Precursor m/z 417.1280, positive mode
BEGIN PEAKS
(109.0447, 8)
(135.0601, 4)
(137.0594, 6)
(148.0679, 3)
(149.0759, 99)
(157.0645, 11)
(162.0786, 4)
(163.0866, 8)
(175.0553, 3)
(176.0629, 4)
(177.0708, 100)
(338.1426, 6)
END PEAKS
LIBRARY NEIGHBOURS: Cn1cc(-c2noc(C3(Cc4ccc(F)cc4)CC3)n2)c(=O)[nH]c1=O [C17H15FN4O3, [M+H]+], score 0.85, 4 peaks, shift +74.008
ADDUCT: [M+H]+
FORMULA: C21H21FN2O4S
FRAGMENTS: 338.1426 C20H19FN2O2+, 163.0866 C9H11N2O+, 162.0786 C9H10N2O+, 149.0759 C10H10F+, 148.0679 C10H9F+, 135.0601 C9H8F+, 109.0447 C7H6F+
SMILES: COc1cc(Cc2noc(C3(Cc4ccccc4F)CC3)n2)ccc1S(C)(=O)=O
INSTRUMENT: Orbitrap ID-X
COLLISION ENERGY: NCE 30
